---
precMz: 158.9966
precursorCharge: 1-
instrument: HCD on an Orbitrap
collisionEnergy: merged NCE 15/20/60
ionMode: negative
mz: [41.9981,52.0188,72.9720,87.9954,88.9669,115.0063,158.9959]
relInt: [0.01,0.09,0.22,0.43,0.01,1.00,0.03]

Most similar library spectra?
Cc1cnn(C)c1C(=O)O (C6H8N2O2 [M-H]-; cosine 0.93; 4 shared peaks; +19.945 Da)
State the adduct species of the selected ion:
[M-H]-
What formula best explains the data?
C5H5ClN2O2
The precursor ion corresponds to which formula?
C5H4ClN2O2-
What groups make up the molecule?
carboxylic acid; pyrazole; aryl chloride
SMILES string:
Cn1ncc(Cl)c1C(=O)O
